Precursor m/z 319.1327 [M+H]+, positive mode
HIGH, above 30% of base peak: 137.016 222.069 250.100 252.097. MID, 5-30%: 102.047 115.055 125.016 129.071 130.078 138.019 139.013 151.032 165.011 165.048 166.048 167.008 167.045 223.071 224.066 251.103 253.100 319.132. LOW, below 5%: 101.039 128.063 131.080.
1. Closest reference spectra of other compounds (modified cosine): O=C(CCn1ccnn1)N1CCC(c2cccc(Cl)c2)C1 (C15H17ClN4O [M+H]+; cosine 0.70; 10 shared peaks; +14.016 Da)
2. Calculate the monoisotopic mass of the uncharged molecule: 318.1247
3. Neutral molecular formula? C16H19ClN4O
4. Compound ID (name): 1-(3-chlorophenyl)-N-[3-(1H-1,2,4-triazol-1-yl)propyl]cyclobutane-1-carboxamide
5. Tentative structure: O=C(NCCCn1cncn1)C1(c2cccc(Cl)c2)CCC1
6. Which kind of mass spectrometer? Bruker timsTOF Pro 2
7. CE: stepped 20/40/60 eV
8. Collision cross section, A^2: 170.7
